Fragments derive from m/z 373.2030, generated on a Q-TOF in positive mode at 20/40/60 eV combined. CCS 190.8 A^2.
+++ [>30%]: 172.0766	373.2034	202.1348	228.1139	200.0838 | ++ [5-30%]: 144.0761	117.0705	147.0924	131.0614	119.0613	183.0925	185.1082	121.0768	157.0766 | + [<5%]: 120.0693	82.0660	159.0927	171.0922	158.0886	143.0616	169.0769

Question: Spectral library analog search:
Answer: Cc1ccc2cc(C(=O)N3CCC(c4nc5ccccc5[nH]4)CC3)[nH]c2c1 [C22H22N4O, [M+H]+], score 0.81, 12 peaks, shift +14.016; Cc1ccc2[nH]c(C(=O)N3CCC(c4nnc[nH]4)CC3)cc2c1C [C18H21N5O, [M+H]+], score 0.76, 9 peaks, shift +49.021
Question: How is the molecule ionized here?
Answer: [M+H]+
Question: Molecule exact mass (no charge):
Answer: 372.1950
Question: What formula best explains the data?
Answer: C23H24N4O
Question: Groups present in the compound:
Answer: amide, benzene ring, pyridine, indole, piperidine
Question: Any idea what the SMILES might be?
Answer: Cc1ccc2[nH]c(C(=O)N3CCC(c4c[nH]c5ncccc45)CC3)cc2c1C
